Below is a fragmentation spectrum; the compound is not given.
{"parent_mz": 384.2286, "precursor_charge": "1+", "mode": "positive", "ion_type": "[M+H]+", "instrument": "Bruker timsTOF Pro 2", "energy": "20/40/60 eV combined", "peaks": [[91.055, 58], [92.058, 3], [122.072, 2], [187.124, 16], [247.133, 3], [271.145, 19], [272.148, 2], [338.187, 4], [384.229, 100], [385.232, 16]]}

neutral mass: 383.2209
formula: C22H29N3O3
rdbe: 10
smiles: O(CC)C(=O)C(NC(=O)C1CCCC1)c1c(C)nn(Cc2ccccc2)c1C
